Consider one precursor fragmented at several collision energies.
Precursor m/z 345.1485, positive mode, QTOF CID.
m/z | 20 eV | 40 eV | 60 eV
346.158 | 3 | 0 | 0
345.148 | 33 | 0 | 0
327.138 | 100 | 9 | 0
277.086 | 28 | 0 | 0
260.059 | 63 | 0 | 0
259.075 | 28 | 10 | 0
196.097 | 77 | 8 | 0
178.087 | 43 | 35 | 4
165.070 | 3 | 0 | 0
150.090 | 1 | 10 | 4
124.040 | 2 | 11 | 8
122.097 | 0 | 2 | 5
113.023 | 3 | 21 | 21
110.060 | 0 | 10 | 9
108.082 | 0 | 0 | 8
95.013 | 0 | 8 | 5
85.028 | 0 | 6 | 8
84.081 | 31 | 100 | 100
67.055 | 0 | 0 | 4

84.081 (C5H10N+) becomes the base peak at high energy, while 327.138 (C15H23N2O4S+) holds that role at low energy.
adduct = [M+H]+
formula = C15H24N2O5S
smiles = O=C(O)C1CC1C(=O)N1CCCC(S(=O)(=O)NC2CCCC2)C1
